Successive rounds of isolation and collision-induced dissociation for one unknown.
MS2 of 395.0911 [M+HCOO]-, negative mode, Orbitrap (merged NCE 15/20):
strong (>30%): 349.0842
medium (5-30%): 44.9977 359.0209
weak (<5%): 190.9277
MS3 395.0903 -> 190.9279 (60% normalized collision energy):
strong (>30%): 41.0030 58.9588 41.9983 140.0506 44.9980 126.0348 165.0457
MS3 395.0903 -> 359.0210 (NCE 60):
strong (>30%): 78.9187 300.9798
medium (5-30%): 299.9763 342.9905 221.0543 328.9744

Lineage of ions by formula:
C20H16ClN4O3- -(H8N2)-> C20H8ClN2O3-
Proposed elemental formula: C19H15ClN4O
Any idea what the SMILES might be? Nc1n[nH]c2cc(-c3ccc(=O)n(Cc4cccc(Cl)c4)c3)ccc12
